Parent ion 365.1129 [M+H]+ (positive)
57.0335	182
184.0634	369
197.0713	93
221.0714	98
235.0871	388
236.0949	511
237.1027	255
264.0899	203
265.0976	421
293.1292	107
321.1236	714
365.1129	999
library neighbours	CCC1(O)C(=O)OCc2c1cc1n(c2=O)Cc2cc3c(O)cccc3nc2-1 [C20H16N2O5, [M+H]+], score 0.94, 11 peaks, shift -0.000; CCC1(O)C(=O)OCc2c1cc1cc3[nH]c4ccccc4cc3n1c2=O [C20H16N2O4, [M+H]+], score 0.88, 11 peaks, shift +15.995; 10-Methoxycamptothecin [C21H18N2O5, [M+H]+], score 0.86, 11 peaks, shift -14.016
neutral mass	364.1059
candidate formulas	C13H26Cl2O7 (+0.2 ppm), C8H23Cl2N8O2P (-0.7 ppm), C20H16N2O5 (-0.8 ppm), C10H22F2N4O4S2 (+1.6 ppm); 62 CHNOPSFCl formulas within 5 ppm
formula	C20H16N2O5
class	Alkaloids and derivatives / Camptothecins
name	10-Hydroxycamptothecin
smiles	c1c(O)ccc2nc3c(cc12)Cn1c-3cc2c(c1=O)COC(=O)C2(O)CC
main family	Nyssaceae
instrument	Orbitrap ID-X
collision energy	NCE 20/45/60 merged
